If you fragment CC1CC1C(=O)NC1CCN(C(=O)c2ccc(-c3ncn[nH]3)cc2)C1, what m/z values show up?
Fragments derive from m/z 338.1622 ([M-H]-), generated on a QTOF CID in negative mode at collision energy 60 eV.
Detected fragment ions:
strong (>30%): 143.049 [C10H7O-]
medium (5-30%): 115.031 115.042 [C8H5N-] 116.050 [C8H6N-] 157.064 [C11H9O-] 169.051 [C9H5N4-] 199.063 [C10H7N4O-] 239.094 [C13H11N4O-] 254.105 [C13H12N5O-] 256.121 [C13H14N5O-]
weak (<5%): 201.077 [C10H9N4O-] 213.077 [C11H9N4O-] 239.103
CCS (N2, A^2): 194.6
